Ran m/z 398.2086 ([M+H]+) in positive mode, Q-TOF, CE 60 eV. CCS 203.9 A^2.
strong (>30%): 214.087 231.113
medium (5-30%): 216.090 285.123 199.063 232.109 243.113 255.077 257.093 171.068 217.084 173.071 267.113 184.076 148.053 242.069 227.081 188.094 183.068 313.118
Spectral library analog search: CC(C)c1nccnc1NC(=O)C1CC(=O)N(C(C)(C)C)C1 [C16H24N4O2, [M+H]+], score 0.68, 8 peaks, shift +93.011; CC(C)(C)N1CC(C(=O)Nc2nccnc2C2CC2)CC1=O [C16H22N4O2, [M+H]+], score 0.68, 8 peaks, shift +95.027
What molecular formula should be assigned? C22H27N3O4
Deduce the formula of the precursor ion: C22H28N3O4+
What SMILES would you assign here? COc1cc(OC)cc(-c2cccc(NC(=O)C3CC(=O)N(C(C)(C)C)C3)n2)c1
